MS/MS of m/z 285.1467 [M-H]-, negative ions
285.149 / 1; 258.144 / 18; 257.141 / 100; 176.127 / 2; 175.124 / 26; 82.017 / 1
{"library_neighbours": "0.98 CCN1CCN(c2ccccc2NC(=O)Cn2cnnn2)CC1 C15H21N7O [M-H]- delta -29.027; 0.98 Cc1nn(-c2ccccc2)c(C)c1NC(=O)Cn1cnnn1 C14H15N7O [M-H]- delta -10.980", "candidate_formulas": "C10H23FN2O6 (-0.1 ppm), C14H18N6O (-0.8 ppm), C11H24F2N2O2S (+4.6 ppm), C12H23N4O2P (-6.6 ppm), C13H23ClN4O (-7.2 ppm); 17 CHNOPSFCl formulas within 10 ppm", "formula": "C14H18N6O", "fragments": "175.124 C11H15N2-", "smiles": "O=C(Cn1cnnn1)Nc1ccccc1N1CCCCC1", "instrument": "Bruker timsTOF Pro 2", "collision_energy": "20 eV", "ccs": "167.8"}
